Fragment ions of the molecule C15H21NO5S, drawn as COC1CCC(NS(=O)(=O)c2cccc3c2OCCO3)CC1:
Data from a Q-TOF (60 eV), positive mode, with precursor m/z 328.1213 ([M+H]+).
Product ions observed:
dominant [>30%] at m/z 107.0133 [C6H3O2+].
intermediate [5-30%] at m/z 77.0393 [C6H5+] 79.0186 [C5H3O+] 79.0546 [C6H7+] 81.0705 [C6H9+].
minor [<5%] at m/z 135.0445 [C8H7O2+].
Collision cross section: 166.8
